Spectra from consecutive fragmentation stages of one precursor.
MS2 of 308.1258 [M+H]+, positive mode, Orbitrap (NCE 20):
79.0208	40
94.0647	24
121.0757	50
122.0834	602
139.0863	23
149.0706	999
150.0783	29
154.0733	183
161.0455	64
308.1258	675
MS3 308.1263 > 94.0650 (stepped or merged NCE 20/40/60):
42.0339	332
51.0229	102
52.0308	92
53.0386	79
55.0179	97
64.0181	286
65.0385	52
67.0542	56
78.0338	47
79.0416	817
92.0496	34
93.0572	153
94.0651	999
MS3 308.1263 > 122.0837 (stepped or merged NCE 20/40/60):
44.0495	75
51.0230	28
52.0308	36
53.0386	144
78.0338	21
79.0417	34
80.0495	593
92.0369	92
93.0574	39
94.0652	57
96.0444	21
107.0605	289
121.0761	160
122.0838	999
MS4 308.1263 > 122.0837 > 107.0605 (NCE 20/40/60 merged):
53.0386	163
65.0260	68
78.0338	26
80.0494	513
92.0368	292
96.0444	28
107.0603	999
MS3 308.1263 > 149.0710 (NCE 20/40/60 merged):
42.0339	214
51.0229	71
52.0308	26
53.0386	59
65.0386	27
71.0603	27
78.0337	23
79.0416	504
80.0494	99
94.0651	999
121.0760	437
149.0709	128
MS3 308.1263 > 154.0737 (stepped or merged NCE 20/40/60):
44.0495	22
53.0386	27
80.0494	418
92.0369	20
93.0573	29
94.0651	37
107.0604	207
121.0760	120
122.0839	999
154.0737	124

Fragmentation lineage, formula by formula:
C15H14N7O+ -(C8H4N5O)-> C7H10N2+ -(CH3)-> C6H7N2+
1. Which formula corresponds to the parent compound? C15H13N7O
2. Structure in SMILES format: CN(C)c1cc(-c2nc(-c3cnc4cnccn34)no2)ccn1
